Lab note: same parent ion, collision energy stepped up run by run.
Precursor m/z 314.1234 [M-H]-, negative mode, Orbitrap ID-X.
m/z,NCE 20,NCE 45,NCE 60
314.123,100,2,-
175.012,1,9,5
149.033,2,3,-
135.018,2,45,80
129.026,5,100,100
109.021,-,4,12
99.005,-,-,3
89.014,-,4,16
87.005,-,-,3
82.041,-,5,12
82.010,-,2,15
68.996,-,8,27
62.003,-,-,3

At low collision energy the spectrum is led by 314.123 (C13H15F3N5O-); at high energy, 129.026 (C5H3F2N2-) takes over.
fragments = 135.018 C4H2F3N2-, 129.026 C5H3F2N2-, 109.021 C5H2FN2-, 89.014 C5HN2-, 82.041 C3H4N3-, 68.996 CF3-
formula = C13H16F3N5O
smiles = CCCCn1nccc1NC(=O)Cn1ccc(C(F)(F)F)n1
